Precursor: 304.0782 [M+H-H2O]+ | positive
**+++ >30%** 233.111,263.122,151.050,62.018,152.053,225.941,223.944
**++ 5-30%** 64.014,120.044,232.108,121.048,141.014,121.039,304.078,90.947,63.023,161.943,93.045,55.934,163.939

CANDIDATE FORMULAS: C16H13F2NO4 (+0.7 ppm), C11H16F5NO2S (-2.2 ppm), C17H14F3NS (+4.9 ppm); 36 CHNOPSFCl formulas within 5 ppm
FORMULA: C16H13F2NO4
FRAGMENTS: 141.014 C7H3F2O+, 120.044 C7H6NO+
SMILES: COc1cc(CNC(=O)c2cc(F)ccc2F)ccc1C(=O)O
INSTRUMENT: Orbitrap ID-X, MSn scans merged into one pseudo-MS2
COLLISION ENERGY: merged NCE 20/30/40/60
